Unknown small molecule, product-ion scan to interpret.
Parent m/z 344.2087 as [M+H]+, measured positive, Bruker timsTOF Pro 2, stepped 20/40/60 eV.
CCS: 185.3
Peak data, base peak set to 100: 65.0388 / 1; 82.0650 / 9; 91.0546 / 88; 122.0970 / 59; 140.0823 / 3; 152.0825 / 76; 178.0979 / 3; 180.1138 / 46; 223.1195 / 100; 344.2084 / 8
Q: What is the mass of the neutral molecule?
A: 343.2008
Q: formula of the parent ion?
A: C18H26N5O2+
Q: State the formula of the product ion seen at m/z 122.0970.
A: C8H12N+
Q: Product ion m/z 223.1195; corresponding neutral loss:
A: C8H11N
Q: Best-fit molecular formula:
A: C18H25N5O2
Q: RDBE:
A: 9
Q: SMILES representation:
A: CN(Cc1ccccc1)C(=O)NCCCn1nc2n(c1=O)CCCC2
